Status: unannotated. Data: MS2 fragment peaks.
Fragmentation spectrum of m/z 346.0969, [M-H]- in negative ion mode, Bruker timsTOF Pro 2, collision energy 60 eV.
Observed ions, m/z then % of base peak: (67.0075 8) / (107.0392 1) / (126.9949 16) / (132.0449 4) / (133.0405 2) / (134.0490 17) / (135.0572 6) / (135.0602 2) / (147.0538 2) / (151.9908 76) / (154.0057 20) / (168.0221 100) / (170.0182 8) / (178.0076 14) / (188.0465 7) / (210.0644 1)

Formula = C17H18ClN3O3
Groups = amide; methoxy; benzene ring; pyrimidine; aryl chloride
Smiles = N(C)(Cc1ccc(OC)c(Cl)c1)C(=O)c1cc(=O)[nH]c(C2CC2)n1
